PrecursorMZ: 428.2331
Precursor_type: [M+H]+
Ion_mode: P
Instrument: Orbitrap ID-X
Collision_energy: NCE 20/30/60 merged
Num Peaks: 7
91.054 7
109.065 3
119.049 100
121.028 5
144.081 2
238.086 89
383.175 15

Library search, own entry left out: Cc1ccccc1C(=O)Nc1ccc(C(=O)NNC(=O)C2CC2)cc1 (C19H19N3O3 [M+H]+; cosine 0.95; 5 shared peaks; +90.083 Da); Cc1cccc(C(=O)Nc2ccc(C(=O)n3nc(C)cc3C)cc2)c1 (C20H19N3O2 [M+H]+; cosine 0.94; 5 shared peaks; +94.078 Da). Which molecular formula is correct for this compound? C27H29N3O2. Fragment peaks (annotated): 383.175 C25H23N2O2+, 238.086 C15H12NO2+, 119.049 C8H7O+, 91.054 C7H7+. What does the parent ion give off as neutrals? C2H7N (dimethylamine or ethylamine) to 383.175. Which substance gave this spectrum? Mozavaptan. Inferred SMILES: c1cccc(C)c1C(=O)Nc1ccc(C(=O)N2CCCC(N(C)C)c3ccccc32)cc1.
